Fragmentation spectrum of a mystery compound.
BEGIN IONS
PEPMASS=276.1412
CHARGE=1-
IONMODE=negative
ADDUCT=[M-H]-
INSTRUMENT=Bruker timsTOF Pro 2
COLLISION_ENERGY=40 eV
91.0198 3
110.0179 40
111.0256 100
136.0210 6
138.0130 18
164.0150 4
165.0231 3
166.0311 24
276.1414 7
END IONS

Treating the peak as [M-H]- leaves a neutral of 276.1412 + 1.0073 = 277.1485 Da.
Formula: C16H20FNO2, +2.4 ppm, RDBE 7 (one of 12 candidates at 10 ppm).
Explaining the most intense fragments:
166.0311 C8H5FNO2-, loss of C8H14
165.0231 C8H4FNO2-, loss of C8H15
164.0150 C8H3FNO2-, loss of C8H16
138.0130 C7H3FO2-, loss of C9H16N
136.0210 C7H3FNO-, loss of C9H16O
111.0256 C6H4FO-, loss of C10H15NO
110.0179 C6H3FO-, loss of C10H16NO
Annotated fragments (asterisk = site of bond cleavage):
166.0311 *C(*)NC(=O)c1ccc(O)c(F)c1
165.0231 *C(*)NC(=O)c1ccc(O)c(F)c1
164.0150 *C(*)NC(=O)c1ccc(O)c(F)c1
138.0130 *C(=O)c1ccc(O)c(F)c1
Output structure O=C(NC1CC1C1CCCCC1)c1ccc(O)c(F)c1, formula C16H20FNO2.
